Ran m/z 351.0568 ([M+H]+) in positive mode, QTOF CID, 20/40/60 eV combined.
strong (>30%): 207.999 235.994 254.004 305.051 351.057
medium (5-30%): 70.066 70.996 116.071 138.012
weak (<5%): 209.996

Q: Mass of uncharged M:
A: 350.0492
Q: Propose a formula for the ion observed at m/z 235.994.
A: C11H7ClNOS+
Q: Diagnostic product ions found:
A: 70.066 = pyrrolinium (proline/pyrrolidine immonium)
Q: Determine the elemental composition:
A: C16H15ClN2O3S
Q: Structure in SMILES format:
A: O=C(O)C1CCCN1C(=O)Cc1csc(-c2ccccc2Cl)n1
